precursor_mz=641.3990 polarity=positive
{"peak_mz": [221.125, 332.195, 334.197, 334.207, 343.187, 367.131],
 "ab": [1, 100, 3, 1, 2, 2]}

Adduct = [2M+Na]+
Formula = C16H27N3O3
Instrument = Bruker timsTOF Pro 2
Collision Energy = 20/40/60 eV combined
Ccs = 254.3
